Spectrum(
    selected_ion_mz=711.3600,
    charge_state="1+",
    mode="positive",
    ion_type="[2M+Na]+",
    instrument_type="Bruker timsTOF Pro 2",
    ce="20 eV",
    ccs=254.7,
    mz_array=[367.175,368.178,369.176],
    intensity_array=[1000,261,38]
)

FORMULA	C18H24N4O3
PRECURSOR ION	C36H48N8NaO6+
